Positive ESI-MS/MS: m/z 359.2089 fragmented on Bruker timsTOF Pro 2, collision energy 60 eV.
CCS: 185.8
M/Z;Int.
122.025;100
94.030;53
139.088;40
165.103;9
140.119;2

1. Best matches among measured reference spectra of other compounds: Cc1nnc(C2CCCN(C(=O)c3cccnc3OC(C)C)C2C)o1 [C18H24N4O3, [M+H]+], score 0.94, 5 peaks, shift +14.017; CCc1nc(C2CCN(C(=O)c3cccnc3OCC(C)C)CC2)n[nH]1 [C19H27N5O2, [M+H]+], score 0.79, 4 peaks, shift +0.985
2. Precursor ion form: [M+H]+
3. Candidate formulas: C16H33ClF2N2S (-1.3 ppm), C19H26N4O3 (+3.2 ppm), C16H30ClF3N2O (+4.9 ppm); 44 CHNOPSFCl formulas within 10 ppm
4. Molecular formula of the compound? C19H26N4O3
5. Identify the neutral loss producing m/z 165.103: C10H14N2O2
6. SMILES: Cc1nnc(C2CCCN(C(=O)c3cccnc3OCC(C)C)C2C)o1
